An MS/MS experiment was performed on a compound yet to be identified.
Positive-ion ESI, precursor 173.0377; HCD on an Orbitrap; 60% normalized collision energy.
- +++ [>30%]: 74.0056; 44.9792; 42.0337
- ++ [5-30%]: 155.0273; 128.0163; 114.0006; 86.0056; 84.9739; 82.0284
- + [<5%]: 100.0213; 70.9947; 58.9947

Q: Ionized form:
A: [M+H]+
Q: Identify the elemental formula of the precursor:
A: C6H9N2O2S+
Q: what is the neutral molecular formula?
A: C6H8N2O2S
Q: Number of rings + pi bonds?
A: 4
Q: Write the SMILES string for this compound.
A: CNc1snc(C)c1C(=O)O
